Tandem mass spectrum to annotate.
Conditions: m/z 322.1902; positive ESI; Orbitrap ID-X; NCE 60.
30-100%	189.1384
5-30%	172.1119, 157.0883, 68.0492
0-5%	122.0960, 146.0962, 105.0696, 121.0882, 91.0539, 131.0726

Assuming [M+H]+, subtracting the adduct gives 322.1902 - 1.0073 = 321.1829 Da for the neutral.
Accurate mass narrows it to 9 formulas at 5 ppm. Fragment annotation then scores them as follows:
C13H20FN9 +1.1 ppm, 100%
C10H21F2N9O -2.5 ppm, 98%
C13H28N3O4P +3.7 ppm, 16%
C20H23N3O -3.7 ppm, 100%
C12H25ClFN7 -4.6 ppm, 17%
Fragment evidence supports C20H23N3O and C13H20FN9 equally; accepted formula C20H23N3O at -3.7 ppm with RDBE 11.
Product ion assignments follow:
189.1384 C12H17N2+, loss of C8H7NO
172.1119 C12H14N+, loss of C8H10N2O
157.0883 C11H11N+, loss of C9H13N2O
122.0960 C8H12N+, loss of C12H12N2O
105.0696 C8H9+, loss of C12H15N3O
68.0492 C4H6N+, loss of C16H18N2O
Pieces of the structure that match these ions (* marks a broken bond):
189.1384 *N(C1=NCCC1)c1ccc(C)c(C)c1
122.0960 *N(*)c1ccc(C)c(C)c1
105.0696 *c1ccc(C)c(C)c1
68.0492 *C1=NCCC1
Candidate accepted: N(C(=O)Nc1ccccc1C)(C1=NCCC1)c1ccc(C)c(C)c1, C20H23N3O.
Closely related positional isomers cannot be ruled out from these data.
